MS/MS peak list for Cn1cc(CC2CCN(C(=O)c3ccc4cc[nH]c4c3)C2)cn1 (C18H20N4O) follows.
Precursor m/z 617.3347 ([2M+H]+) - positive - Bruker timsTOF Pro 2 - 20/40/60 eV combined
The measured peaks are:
mz                    Relative intensity
===========================================
144.044               0.171
188.142               0.087
192.116               0.073
309.170               1.000
Collision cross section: 231.4
